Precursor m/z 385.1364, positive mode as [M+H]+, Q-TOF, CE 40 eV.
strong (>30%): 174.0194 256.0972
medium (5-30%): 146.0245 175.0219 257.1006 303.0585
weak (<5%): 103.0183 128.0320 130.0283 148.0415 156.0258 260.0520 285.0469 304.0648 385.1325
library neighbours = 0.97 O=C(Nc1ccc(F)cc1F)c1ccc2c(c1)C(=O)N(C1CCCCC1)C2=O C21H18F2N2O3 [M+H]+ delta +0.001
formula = C21H18F2N2O3
groups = amide; imide; benzene ring; aryl fluoride
smiles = Fc1ccc(F)cc1NC(=O)c1ccc2c(c1)C(=O)N(C1CCCCC1)C2=O
